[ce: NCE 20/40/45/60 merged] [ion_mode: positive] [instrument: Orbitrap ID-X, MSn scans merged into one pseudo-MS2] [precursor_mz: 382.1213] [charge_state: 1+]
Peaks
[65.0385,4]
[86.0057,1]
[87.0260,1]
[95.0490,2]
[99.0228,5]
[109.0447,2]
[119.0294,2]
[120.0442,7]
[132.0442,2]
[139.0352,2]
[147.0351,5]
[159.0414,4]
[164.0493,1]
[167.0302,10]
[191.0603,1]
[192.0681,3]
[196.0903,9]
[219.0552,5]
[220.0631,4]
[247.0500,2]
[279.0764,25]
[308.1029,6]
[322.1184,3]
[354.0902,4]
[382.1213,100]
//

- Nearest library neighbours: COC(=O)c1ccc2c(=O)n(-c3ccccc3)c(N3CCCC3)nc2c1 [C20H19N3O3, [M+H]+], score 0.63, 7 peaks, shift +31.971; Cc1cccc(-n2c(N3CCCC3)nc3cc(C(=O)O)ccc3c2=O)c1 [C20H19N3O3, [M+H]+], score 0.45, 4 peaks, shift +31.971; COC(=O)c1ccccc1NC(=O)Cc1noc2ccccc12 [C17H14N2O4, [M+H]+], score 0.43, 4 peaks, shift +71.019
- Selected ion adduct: [M+H]+
- Formulas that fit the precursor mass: C17H17F2N3O5 (+1.0 ppm), C20H19N3O3S (-1.8 ppm), C18H18F3N3OS (+4.6 ppm); 66 CHNOPSFCl formulas within 5 ppm
- Which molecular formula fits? C20H19N3O3S
- Best-matching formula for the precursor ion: C20H20N3O3S+
- Major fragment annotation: 354.0902 C18H16N3O3S+, 308.1029 C17H14N3O3+, 279.0764 C16H11N2O3+, 220.0631 C14H8N2O+, 219.0552 C14H7N2O+
- Which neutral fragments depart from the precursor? C2H4 (ethylene) to 354.0902
- Identify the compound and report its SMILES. COC(=O)c1ccc2c(=O)n(-c3ccccc3)c(N3CCSCC3)nc2c1
